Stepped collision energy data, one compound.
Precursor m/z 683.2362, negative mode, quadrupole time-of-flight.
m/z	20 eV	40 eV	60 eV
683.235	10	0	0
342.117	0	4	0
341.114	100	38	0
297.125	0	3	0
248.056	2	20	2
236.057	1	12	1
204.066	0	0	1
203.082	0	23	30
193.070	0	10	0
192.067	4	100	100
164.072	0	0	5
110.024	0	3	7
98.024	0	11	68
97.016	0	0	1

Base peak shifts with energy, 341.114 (C18H17N2O5-) first, then 192.067 (C10H10NO3-) at the top of the ramp.
Adduct	[2M-H]-
Formula	C18H18N2O5
Smiles	Cc1cc(CNC(=O)C2CC(=O)N(c3ccccc3)C2)oc1C(=O)O
